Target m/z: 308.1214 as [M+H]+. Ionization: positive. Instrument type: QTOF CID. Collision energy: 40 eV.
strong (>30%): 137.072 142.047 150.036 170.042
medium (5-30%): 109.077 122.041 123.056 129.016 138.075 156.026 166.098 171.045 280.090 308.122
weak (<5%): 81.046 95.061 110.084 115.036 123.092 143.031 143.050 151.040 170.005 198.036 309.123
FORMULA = C15H15F2N3O2
GROUPS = amide, benzene ring, pyrazole, aryl fluoride
SMILES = N1(C(=O)c2cc(CC)nn2C)CCOc2c1ccc(F)c2F
